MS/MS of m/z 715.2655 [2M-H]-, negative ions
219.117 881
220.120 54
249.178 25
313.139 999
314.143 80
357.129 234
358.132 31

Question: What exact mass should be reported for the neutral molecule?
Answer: 358.1363
Question: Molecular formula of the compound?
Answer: C16H23FN2O4S
Question: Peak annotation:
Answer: 313.139 C15H22FN2O2S-; 219.117 C9H19N2O2S-
Question: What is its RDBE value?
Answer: 6
Question: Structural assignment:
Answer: CC1(C)CCCN(CCNS(=O)(=O)c2cc(F)cc(C(=O)O)c2)C1
Question: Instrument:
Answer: Bruker timsTOF Pro 2
Question: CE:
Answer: 60 eV
Question: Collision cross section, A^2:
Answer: 255.8
